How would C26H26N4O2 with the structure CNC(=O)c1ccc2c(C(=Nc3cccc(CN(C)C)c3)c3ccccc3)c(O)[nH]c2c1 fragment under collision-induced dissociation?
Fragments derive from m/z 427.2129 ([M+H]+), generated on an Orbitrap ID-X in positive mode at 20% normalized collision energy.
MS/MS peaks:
over 30%:
382.156 [C24H20N3O2+], 427.213 [C26H27N4O2+]
5 to 30%:
325.134 [C22H17N2O+], 396.171 [C25H22N3O2+]
up to 5%:
297.139 [C21H17N2+]
